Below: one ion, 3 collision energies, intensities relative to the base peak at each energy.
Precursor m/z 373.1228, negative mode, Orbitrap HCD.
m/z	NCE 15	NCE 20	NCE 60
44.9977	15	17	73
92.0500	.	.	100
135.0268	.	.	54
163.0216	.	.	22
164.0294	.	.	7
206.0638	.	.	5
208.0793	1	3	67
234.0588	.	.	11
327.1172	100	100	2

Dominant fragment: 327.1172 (C18H19N2O2S-) at low energy, 92.0500 (C6H6N-) at high energy.
1. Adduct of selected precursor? [M+HCOO]-
2. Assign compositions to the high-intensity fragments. 327.1172 C18H19N2O2S-, 234.0588 C12H12NO2S-, 208.0793 C11H14NOS-, 163.0216 C9H7OS-, 135.0268 C8H7S-, 92.0500 C6H6N-
3. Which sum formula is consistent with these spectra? C18H20N2O2S
4. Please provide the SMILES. CN(C)C(=O)c1cc2c(s1)CCC(C(=O)Nc1ccccc1)C2
5. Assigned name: N2,N2-DIMETHYL-N5-PHENYL-4,5,6,7-TETRAHYDRO-1-BENZOTHIOPHENE-2,5-DICARBOXAMIDE
